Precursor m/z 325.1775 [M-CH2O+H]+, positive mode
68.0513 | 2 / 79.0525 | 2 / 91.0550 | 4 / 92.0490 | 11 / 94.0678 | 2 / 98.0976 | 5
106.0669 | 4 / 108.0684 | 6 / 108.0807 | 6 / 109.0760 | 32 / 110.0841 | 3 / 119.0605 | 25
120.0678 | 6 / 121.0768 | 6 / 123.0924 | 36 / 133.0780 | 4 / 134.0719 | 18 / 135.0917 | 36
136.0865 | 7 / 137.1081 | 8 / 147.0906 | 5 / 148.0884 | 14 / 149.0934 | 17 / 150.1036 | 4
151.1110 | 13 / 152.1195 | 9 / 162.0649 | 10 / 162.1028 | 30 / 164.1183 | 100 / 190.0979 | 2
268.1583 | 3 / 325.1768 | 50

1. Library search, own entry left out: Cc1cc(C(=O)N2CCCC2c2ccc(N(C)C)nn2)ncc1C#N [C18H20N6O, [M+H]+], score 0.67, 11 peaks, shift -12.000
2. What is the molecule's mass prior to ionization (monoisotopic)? 354.1804
3. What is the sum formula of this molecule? C18H22N6O2
4. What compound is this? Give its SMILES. Cc1ccnc(-c2noc(CNC3CCOC3c3cnn(C)c3C)n2)c1
5. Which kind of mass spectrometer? Bruker timsTOF Pro 2
6. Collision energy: stepped 20/40/60 eV
7. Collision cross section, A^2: 170.6
